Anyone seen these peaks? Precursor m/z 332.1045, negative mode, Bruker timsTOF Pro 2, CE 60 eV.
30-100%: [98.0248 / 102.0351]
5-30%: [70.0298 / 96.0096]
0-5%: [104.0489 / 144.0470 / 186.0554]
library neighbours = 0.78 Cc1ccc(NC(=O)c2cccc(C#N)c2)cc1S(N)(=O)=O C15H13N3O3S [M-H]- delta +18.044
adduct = [M-H]-
neutral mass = 333.1113
formula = C19H15N3O3
groups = amide; imide; nitrile; benzene ring
smiles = O=C1CC(Cc2ccc(NC(=O)c3ccc(C#N)cc3)cc2)C(=O)N1
